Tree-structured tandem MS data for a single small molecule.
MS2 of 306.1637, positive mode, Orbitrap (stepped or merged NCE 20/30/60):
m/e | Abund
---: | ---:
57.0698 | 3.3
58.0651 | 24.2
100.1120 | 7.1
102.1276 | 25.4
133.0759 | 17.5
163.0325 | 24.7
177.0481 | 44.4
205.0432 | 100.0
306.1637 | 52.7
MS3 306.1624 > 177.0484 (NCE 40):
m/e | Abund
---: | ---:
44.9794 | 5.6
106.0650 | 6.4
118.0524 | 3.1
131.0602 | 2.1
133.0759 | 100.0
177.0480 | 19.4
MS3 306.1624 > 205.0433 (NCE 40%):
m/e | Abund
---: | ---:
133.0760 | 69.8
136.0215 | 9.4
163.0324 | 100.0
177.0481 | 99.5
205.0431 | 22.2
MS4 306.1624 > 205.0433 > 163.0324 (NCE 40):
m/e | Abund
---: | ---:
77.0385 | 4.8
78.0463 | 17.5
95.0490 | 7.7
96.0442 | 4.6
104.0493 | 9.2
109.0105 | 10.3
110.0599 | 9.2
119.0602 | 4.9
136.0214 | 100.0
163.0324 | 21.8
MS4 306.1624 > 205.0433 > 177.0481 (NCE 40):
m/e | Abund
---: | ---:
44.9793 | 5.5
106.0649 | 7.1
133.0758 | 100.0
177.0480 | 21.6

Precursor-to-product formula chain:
C16H24N3OS+ -(C7H15NO)-> C9H9N2S+
C16H24N3OS+ -(C6H15N)-> C10H9N2OS+ -(C2H2O)-> C8H7N2S+
C16H24N3OS+ -(C6H15N)-> C10H9N2OS+ -(CO)-> C9H9N2S+
Question: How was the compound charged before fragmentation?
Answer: [M+H]+
Question: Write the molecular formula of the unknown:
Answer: C16H23N3OS
Question: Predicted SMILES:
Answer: Cc1ccc2nc(SCC(=O)N(C(C)C)C(C)C)[nH]c2c1
